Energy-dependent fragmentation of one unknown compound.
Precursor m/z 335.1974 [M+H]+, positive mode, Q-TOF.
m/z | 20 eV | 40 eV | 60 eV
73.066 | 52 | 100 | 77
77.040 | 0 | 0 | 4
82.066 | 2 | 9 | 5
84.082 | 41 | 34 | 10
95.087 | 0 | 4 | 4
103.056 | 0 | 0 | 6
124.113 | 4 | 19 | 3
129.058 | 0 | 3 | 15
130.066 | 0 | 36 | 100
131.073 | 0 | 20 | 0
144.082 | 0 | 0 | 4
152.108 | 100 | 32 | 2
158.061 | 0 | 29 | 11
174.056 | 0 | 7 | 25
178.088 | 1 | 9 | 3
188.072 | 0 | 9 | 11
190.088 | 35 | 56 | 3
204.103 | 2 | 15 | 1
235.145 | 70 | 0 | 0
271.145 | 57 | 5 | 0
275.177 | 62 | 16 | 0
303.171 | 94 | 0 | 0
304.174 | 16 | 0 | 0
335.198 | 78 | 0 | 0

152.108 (C9H14NO+) dominates at low energy and 130.066 (C9H8N+) at high energy.
Q: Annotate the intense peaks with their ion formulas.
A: 303.171 C17H23N2O3+, 275.177 C16H23N2O2+, 271.145 C16H19N2O2+, 235.145 C13H19N2O2+, 204.103 C12H14NO2+, 190.088 C11H12NO2+, 188.072 C11H10NO2+, 174.056 C10H8NO2+
Q: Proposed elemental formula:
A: C18H26N2O4
Q: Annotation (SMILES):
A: COC(=O)c1cccc(NC2CCN(C(=O)C(C)(C)OC)CC2)c1
